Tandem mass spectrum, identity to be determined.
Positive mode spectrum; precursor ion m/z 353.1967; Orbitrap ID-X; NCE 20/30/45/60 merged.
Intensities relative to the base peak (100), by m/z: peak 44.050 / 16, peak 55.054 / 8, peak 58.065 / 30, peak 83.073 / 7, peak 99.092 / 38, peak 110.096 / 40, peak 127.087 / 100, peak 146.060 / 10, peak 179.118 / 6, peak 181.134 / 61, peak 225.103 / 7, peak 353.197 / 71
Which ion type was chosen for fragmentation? [M+H]+
Formula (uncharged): C20H24N4O2
Detected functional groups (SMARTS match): amide; lactam; tertiary amine; benzene ring; pyridine; piperidine
Identify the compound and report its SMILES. CN1CCC(N2CCC(NC(=O)c3nccc4ccccc34)CC2)C1=O
